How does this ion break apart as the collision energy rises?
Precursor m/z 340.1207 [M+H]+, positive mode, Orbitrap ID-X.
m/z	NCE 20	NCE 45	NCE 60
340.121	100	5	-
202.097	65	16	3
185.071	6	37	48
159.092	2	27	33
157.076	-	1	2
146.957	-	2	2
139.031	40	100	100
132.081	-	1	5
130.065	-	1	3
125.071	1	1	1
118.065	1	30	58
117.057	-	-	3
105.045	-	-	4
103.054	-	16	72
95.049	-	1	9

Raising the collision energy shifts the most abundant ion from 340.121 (C19H19ClN3O+) to 139.031 (C8H8Cl+).
formula	C19H18ClN3O
smiles	Cc1c(C(=O)NC(C)c2ccc(Cl)cc2)cnn1-c1ccccc1
